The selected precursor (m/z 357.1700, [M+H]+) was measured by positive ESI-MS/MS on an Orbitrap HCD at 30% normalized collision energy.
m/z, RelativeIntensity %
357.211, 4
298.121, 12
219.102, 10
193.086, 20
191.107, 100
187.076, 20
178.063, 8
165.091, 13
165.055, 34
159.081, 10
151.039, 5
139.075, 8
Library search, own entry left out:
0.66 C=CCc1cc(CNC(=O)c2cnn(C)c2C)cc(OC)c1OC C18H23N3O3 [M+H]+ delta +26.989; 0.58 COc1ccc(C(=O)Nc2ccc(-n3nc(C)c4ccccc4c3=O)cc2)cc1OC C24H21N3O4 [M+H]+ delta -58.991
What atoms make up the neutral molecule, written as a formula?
C21H24O5
Predicted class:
Phenylpropanoids and polyketides > Stilbenes
NP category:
Shikimates and Phenylpropanoids; Lignans; Neolignans
What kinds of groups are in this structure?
ketone; phenol; methoxy; benzene ring
What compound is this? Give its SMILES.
c1(O)c(OC)cc(CC=C)cc1C(C)C(=O)c1ccc(OC)c(OC)c1
Identify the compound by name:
Carinatone
Producing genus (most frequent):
Virola
